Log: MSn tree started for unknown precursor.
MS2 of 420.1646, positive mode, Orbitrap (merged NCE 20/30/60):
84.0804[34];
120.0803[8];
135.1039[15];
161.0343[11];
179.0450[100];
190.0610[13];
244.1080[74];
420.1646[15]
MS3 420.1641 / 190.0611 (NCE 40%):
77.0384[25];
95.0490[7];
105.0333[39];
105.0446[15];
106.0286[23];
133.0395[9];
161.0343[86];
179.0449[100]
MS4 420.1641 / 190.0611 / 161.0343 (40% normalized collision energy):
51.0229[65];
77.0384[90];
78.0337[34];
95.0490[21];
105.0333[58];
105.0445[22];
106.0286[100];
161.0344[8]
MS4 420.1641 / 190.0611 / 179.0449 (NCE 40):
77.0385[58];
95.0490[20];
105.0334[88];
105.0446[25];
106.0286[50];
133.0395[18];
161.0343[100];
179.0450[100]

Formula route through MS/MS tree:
C20H21F3N5O2+, minus C11H13F3N2 gives C9H8N3O2+, minus CH3N gives C8H5N2O2+
Adduct	[M+H]+
Formula	C20H20F3N5O2
Smiles	CN(c1ncccc1C(F)(F)F)C1CCCN(C(=O)c2cc(-c3ccco3)[nH]n2)C1
